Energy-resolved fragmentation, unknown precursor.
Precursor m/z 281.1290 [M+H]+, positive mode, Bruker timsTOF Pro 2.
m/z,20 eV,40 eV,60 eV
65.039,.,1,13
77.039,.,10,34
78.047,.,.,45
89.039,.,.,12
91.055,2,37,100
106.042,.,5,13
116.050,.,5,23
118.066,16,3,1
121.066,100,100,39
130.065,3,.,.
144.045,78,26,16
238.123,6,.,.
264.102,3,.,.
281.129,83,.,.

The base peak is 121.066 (C8H9O+) when the collision energy is low and 91.055 (C7H7+) when it is high.
Fragments	144.045 C9H6NO+, 121.066 C8H9O+, 118.066 C8H8N+, 116.050 C8H6N+, 106.042 C7H6O+, 91.055 C7H7+, 89.039 C7H5+, 78.047 C6H6+
Formula	C17H16N2O2
Smiles	c1cccc2c(C(=O)NCc3cccc(OC)c3)c[nH]c12
